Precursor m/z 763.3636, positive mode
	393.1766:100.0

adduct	[2M+Na]+
formula	C19H25F3N2O2
precursor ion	C38H50F6N4NaO4+
instrument	Bruker timsTOF Pro 2
collision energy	20 eV
ccs	265.0
